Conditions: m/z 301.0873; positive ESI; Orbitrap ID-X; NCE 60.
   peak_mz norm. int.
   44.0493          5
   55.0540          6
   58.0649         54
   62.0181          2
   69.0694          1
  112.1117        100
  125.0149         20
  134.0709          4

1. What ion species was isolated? [M+H]+
2. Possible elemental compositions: C10H21O6PS (+1.3 ppm), C14H18Cl2N2O (+1.3 ppm), C14H14F2O5 (-3.0 ppm); 27 CHNOPSFCl formulas within 5 ppm
3. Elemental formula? C14H18Cl2N2O
4. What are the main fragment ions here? 125.0149 C7H6Cl+; 112.1117 C7H14N+; 58.0649 C3H8N+; 55.0540 C4H7+; 44.0493 C2H6N+
5. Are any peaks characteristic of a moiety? 125.0149 = chlorobenzyl
6. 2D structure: O=C(CN1CCCCCC1)Nc1cc(Cl)ccc1Cl
